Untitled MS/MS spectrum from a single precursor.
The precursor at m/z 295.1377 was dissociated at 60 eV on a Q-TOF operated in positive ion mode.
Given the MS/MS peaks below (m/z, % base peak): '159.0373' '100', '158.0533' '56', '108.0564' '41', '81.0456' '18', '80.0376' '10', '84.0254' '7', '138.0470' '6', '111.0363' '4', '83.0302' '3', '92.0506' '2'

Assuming [M+H]+, what neutral mass results? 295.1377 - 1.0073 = 294.1304 Da.
Elemental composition C14H16F2N4O (+4.1 ppm, RDBE 8), picked from 26 formulas within 10 ppm.
Subformula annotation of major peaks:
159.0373 C6H5F2N2O+, loss of C8H12N2
158.0533 C6H6F2N3+, loss of C8H11NO
Substructure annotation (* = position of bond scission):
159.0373 *C(=O)c1cc(C(F)F)n(C)n1
Top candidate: 5-(difluoromethyl)-N-ethyl-1-methyl-N-(3-methylpyridin-2-yl)-1H-pyrazole-3-carboxamide, C14H16F2N4O, SMILES CCN(C(=O)c1cc(C(F)F)n(C)n1)c1ncccc1C
